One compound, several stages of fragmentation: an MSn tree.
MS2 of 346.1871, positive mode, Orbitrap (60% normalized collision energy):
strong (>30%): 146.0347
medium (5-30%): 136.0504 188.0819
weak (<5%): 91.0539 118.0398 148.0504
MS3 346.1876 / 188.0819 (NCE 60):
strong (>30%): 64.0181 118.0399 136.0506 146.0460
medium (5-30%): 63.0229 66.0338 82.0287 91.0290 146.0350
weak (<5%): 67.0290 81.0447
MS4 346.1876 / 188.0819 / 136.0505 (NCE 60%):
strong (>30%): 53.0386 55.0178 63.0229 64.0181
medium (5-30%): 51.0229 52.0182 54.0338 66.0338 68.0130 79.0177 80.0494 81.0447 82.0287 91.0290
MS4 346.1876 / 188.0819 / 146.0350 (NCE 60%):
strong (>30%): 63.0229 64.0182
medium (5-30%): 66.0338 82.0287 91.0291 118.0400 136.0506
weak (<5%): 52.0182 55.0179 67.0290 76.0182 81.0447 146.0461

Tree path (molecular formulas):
C17H24N5O3+, minus C7H14N2O2 gives C10H10N3O+, minus C4H4 gives C6H6N3O+
C17H24N5O3+, minus C7H14N2O2 gives C10H10N3O+, minus C3H6 gives C7H4N3O+
Adduct	[M+H]+
Formula	C17H23N5O3
Smiles	COCC(=O)N1CCN(C(=O)c2cnc3c(cnn3C(C)C)c2)CC1
